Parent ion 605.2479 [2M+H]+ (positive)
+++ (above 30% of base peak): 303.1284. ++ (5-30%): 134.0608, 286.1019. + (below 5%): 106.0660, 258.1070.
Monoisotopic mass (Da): 302.1201
Composition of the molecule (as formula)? C15H18N4OS
Major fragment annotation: 303.1284 C15H19N4OS+, 286.1019 C15H16N3OS+, 134.0608 C8H8NO+, 106.0660 C7H8N+
SMILES: C1CCCCn2c1nnc2SCc1ccc(C(N)=O)cc1
Which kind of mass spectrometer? Bruker timsTOF Pro 2
Which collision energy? stepped 20/40/60 eV
Collision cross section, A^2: 232.2
